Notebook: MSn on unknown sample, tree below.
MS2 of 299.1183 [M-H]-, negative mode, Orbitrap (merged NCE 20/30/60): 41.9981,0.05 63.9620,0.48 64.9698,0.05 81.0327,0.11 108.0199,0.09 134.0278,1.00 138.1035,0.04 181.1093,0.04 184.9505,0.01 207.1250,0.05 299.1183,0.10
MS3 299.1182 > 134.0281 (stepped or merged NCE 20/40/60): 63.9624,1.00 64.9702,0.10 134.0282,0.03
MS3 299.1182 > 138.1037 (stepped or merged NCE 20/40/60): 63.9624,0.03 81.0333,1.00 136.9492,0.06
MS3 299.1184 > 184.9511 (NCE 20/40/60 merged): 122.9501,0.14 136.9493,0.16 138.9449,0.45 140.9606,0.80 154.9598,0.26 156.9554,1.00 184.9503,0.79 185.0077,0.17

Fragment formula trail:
C12H19N4O3S- -(C8H11N3O)-> C4H8NO2S-
C12H19N4O3S- -(C5H7NO3S)-> C7H12N3-
{"formula": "C12H20N4O3S", "smiles": "CC(C)(C)n1cc(NC(=O)N2CCS(=O)(=O)CC2)cn1"}
